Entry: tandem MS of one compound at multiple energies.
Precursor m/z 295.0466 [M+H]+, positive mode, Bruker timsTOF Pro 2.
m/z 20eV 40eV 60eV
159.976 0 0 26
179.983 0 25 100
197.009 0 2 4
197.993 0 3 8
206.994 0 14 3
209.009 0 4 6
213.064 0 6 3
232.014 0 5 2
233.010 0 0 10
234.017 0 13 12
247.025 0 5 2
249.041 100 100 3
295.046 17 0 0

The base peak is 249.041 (C10H9ClF3N2+) when the collision energy is low and 179.983 (C6H2ClF3N+) when it is high.
Suggest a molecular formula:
C11H10ClF3N2O2
Can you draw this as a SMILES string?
O=C(O)C1CCCN1c1ncc(C(F)(F)F)cc1Cl
